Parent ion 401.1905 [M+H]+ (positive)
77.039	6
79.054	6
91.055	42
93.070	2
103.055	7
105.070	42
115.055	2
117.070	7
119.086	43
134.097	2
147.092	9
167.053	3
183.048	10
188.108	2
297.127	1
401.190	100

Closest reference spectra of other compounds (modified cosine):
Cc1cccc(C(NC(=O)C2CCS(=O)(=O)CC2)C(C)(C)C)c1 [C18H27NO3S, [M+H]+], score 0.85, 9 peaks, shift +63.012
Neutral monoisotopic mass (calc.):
400.1821
Which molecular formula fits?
C22H28N2O3S
Can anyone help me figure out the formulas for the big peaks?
183.048 C9H11O2S+, 119.086 C9H11+, 105.070 C8H9+, 103.055 C8H7+, 91.055 C7H7+
Peaks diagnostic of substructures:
91.055 = benzyl/tropylium, 77.039 = phenyl
Moieties:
lactam; sulfonamide; benzene ring
In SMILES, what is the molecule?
CC(C)c1ccc(S(=O)(=O)NCC2CC(=O)N(CCc3ccccc3)C2)cc1
Record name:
N-{[5-oxo-1-(2-phenylethyl)pyrrolidin-3-yl]methyl}-4-(propan-2-yl)benzene-1-sulfonamide
Which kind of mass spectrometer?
Bruker timsTOF Pro 2
Collision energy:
20/40/60 eV combined
Collision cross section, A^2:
197.5
